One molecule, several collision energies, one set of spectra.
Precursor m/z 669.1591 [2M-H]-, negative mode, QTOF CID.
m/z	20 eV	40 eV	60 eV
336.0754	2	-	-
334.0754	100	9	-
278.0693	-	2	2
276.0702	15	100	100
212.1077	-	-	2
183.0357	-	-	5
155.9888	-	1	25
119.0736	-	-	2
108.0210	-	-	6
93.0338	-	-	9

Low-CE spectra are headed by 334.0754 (C16H16NO5S-); high-CE spectra are headed by 276.0702 (C14H14NO3S-).
What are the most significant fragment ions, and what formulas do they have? 334.0754 C16H16NO5S-; 276.0702 C14H14NO3S-; 155.9888 C6H4O3S-
Which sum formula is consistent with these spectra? C16H17NO5S
Name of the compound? 2-{4-[(3,4-dimethylphenyl)sulfamoyl]phenoxy}acetic acid
Canonical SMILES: Cc1ccc(NS(=O)(=O)c2ccc(OCC(=O)O)cc2)cc1C
